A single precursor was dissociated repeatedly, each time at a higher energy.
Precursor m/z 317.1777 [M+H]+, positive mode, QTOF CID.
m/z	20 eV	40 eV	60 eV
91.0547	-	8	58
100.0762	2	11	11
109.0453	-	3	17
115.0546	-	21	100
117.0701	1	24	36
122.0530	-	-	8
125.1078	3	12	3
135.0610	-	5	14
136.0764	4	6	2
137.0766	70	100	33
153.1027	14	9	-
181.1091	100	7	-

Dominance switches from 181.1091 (C8H13N4O+) to 115.0546 (C9H7+) across the collision energy range.
{"fragments": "181.1091 C8H13N4O+; 137.0766 C9H10F+; 135.0610 C9H8F+; 117.0701 C9H9+; 115.0546 C9H7+; 109.0453 C7H6F+; 100.0762 C5H10NO+; 91.0547 C7H7+", "formula": "C17H21FN4O", "smiles": "Cc1cc(F)ccc1C(C)n1cc(CN2CCCCC2=O)nn1", "name": "1-({1-[(1S)-1-(4-fluoro-2-methylphenyl)ethyl]-1H-1,2,3-triazol-4-yl}methyl)piperidin-2-one"}
